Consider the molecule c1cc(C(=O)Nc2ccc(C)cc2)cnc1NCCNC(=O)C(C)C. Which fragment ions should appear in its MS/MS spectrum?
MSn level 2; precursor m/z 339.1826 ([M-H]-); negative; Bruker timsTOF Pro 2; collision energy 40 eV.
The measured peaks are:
strong (>30%): 93.0457 [C5H5N2-] 226.0990 [C13H12N3O-]
medium (5-30%): 269.1412 [C15H17N4O-] 136.0874 [C7H10N3-] 86.0608 [C4H8NO-] 224.0831 [C13H10N3O-] 106.0655 [C7H8N-] 107.0613 [C6H7N2-] 339.1816 [C19H23N4O2-] 119.0598 [C7H7N2-] 206.1295 [C11H16N3O-]
weak (<5%): 252.1152 [C15H14N3O-]
Ion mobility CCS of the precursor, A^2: 207.8
